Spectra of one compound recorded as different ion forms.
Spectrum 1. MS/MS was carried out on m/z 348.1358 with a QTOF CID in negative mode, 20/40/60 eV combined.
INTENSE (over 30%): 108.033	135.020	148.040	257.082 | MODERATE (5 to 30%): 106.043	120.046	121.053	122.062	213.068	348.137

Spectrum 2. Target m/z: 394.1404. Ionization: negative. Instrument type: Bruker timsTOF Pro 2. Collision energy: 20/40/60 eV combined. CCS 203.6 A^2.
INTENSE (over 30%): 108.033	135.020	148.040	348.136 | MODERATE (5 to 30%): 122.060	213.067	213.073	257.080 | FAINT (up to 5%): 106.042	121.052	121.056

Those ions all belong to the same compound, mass 349.1431 from 348.1358 as [M-H]-, 349.1422 from 394.1404 as [M+HCOO]-.
1. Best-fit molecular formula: C20H19N3O3
2. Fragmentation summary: from the [M-H]- precursor, 257.082 C13H11N3O3-, 148.040 C8H6NO2-, 135.020 C6H3N2O2-, 122.062 C7H8NO-, 108.033 C5H4N2O-
3. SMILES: O=C(NCc1cccc(O)c1)Nc1ccc(OCc2ccccc2)nc1
